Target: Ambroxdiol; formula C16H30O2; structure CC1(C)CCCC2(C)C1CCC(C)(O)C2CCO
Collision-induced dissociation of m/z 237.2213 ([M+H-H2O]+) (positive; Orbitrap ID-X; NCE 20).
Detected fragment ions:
69.0695:28 81.0694:45 83.0851:24 85.0644:29 95.0851:76 97.1007:21 99.0802:19 109.1008:89 113.0957:19 123.1165:100 137.1322:66 149.1321:36 163.1479:30 193.1949:85 219.2108:36 237.2213:76
